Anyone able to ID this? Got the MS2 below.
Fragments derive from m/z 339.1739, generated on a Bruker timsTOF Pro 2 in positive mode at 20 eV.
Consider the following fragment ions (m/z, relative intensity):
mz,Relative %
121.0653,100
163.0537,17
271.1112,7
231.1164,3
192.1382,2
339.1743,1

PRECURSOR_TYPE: [M+H]+
Mass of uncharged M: 338.1664
What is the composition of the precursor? C17H27N2O3S+
Which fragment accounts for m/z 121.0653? C8H9O+
Precursor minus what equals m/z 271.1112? C5H8
So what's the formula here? C17H26N2O3S
SMILES: c1cc(CN(C(C)C2CC2)S(=O)(=O)N2CCCC2)ccc1OC
Molecule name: N-(1-cyclopropylethyl)-N-[(4-methoxyphenyl)methyl]pyrrolidine-1-sulfonamide
